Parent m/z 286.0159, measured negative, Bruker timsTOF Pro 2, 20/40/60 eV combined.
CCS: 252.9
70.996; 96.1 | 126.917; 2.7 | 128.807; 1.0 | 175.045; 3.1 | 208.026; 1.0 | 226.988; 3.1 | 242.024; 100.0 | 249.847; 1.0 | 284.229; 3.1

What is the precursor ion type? [M-H]-. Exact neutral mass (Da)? 287.0228. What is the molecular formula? C12H8F3NO2S. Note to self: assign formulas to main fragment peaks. 242.024 C11H7F3NS-. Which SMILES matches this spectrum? Cc1nc(-c2ccc(C(F)(F)F)cc2)sc1C(=O)O.
